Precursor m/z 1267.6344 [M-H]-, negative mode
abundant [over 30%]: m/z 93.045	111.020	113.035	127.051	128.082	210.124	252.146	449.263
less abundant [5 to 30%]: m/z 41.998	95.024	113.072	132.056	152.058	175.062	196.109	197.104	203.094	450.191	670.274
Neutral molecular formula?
C59H84N18O14
Peak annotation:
203.094 C10H11N4O-, 128.082 C5H10N3O-, 127.051 C5H7N2O2-, 113.035 C4H5N2O2-, 111.020 C4H3N2O2-, 93.045 C5H5N2-, 41.998 CNO-
What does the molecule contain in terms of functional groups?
amide; lactam; phenol; alcohol; urea; guanidine; benzene ring
Predicted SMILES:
CC(C)CC(NC(=O)C(COC(C)(C)C)NC(=O)C(Cc1ccc(O)cc1)NC(=O)C(CO)NC(=O)C(Cc1c[nH]c2ccccc12)NC(=O)C(Cc1cnc[nH]1)NC(=O)C1CCC(=O)N1)C(=O)NC(CCCN=C(N)N)C(=O)N1CCCC1C(=O)NNC(N)=O
Name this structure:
goserelin
MS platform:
Orbitrap ID-X, MSn scans merged into one pseudo-MS2
Energy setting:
merged NCE 20/30/40/60
